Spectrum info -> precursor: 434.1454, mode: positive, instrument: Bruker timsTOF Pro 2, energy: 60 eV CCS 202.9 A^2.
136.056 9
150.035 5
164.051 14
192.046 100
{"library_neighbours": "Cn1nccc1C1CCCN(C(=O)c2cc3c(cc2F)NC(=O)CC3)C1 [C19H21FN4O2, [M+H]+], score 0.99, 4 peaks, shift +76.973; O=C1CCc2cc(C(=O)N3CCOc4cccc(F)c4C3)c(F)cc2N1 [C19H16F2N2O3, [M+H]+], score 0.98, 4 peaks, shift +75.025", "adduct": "[M+H]+", "candidate_formulas": "C22H22ClF2N3O2 (+2.9 ppm), C15H25ClN7O4P (-3.0 ppm), C12H25F5N3O6P (-4.6 ppm), C18H31Cl2F2NO2S (-9.1 ppm); 196 CHNOPSFCl formulas within 10 ppm", "formula": "C22H22ClF2N3O2", "fragments": "192.046 C10H7FNO2+; 164.051 C9H7FNO+; 136.056 C8H7FN+", "rdbe": "12", "smiles": "O=C1CCc2cc(C(=O)NCC(c3c(F)cccc3Cl)N3CCCC3)c(F)cc2N1"}
